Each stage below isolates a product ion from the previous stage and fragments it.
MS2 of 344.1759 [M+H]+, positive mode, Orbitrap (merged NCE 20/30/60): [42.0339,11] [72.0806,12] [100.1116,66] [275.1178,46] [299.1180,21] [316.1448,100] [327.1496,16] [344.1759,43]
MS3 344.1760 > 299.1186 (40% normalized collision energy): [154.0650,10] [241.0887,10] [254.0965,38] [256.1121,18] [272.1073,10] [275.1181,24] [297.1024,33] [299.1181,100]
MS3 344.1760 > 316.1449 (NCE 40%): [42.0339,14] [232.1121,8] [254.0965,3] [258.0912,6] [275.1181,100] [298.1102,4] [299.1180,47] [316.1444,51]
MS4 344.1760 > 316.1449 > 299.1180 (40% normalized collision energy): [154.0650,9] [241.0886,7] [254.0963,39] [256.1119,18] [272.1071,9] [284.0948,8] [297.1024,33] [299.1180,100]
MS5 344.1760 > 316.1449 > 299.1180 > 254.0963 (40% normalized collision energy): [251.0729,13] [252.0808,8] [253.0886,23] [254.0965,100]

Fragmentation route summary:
C22H22N3O+ -(C2H7N)-> C20H15N2O+
C22H22N3O+ -(C2H4)-> C20H18N3O+ -(H3N)-> C20H15N2O+ -(CH3NO)-> C19H12N+
1. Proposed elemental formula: C22H21N3O
2. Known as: AZD-26
3. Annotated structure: NC(=O)c1cnc(-c2ccc(C3(N)CCC3)cc2)c(-c2ccccc2)c1
